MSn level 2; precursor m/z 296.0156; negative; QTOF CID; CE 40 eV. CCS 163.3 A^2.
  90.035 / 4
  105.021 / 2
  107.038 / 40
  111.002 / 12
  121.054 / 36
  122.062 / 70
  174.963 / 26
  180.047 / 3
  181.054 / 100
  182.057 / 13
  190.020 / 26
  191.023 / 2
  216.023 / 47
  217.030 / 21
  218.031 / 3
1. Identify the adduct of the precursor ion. [M-H]-
2. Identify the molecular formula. C13H12ClNO3S
3. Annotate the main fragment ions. 174.963 C6H4ClO2S-; 122.062 C7H8NO-; 121.054 C7H7NO-; 111.002 C6H4Cl-; 107.038 C6H5NO-
4. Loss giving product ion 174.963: C7H7NO
5. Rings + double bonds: 8
6. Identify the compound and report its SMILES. COc1cccc(NS(=O)(=O)c2cccc(Cl)c2)c1
7. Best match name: 3-chloro-N-(3-methoxyphenyl)benzene-1-sulfonamide
